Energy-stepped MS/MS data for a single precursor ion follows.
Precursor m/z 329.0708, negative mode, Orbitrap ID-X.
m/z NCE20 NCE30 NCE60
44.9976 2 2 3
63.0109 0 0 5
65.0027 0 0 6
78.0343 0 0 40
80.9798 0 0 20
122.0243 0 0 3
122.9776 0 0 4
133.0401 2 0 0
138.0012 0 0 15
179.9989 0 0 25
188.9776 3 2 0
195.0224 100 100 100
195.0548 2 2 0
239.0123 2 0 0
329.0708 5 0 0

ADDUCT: [M-H]-
FORMULA: C15H14N4O3S
SMILES: Cn1c(=O)c2cc(C(=O)NCc3cccnc3)sc2n(C)c1=O
NAME: 1,3-dimethyl-2,4-dioxo-N-(pyridin-3-ylmethyl)-1,2,3,4-tetrahydrothieno[2,3-d]pyrimidine-6-carboxamide
